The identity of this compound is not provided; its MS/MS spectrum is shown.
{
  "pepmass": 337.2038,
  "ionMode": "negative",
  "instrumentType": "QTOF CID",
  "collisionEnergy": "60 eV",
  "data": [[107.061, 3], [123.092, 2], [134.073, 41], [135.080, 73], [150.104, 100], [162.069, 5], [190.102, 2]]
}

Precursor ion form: [M-H]-. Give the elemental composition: C20H26N4O. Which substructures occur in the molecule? amide, tertiary amine, benzene ring, pyrrolidine, pyrimidine. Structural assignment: N1(Cc2ccccc2)CCCC1C(=O)Nc1cnc(C(C)(C)C)nc1.
